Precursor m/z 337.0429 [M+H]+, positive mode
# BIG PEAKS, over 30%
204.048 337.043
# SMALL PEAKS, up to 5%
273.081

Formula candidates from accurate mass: C13H12N4O3S2 (+1.6 ppm), C12H8N4O8 (+4.2 ppm), C14H13N2O4PS (+6.7 ppm); 125 CHNOPSFCl formulas within 10 ppm. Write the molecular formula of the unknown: C13H12N4O3S2. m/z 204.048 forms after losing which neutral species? C2H3N3O2S. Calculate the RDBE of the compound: 10. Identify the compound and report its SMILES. COc1cccc(-c2nc(CS(=O)(=O)c3nnc[nH]3)cs2)c1. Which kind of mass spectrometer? Bruker timsTOF Pro 2. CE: 20 eV. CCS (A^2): 174.3.
